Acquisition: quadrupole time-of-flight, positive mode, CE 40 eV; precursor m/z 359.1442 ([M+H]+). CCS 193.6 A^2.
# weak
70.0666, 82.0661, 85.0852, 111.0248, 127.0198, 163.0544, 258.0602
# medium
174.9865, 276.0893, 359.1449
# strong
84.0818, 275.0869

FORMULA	C16H23FN2O4S
SMILES	O=S(=O)(NCC1CCCN1)c1ccc(OC2CCOCC2)c(F)c1
